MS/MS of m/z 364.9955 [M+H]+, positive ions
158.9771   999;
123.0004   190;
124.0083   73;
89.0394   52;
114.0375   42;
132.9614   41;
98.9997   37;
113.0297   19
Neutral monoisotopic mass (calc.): 363.9874. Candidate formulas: C13H10F2O6S2 (-1.3 ppm), C13H14Cl2N2O2S2 (+2.3 ppm), C8H5F5N4O5S (-5.1 ppm), C13H6Cl2F4N4 (-6.4 ppm); 164 CHNOPSFCl formulas within 10 ppm. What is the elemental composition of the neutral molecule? C13H14Cl2N2O2S2. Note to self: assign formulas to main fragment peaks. 124.0083 C5H4N2S+; 123.0004 C5H3N2S+; 114.0375 C5H8NS+; 89.0394 C7H5+. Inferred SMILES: Cc1cnc(CCNS(=O)(=O)Cc2c(Cl)cccc2Cl)s1. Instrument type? Bruker timsTOF Pro 2. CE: 60 eV. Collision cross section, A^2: 174.4.
